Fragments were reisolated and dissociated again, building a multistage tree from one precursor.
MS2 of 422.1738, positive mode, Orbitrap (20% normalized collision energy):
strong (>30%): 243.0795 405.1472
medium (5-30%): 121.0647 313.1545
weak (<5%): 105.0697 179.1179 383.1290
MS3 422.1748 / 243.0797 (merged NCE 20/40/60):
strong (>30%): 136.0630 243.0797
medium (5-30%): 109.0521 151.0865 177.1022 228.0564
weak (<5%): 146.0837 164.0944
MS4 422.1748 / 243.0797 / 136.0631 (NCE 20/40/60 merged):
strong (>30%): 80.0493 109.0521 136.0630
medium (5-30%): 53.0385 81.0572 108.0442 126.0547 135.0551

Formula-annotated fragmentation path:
C20H28N3O5S+, minus C10H13NO2 gives C10H15N2O3S+, minus C3H7O2S gives C7H8N2O+
Adduct	[M+NH4]+
Formula	C20H24N2O5S
Smiles	COc1ccc(CCC(=O)Nc2cc(N3CCCS3(=O)=O)ccc2OC)cc1
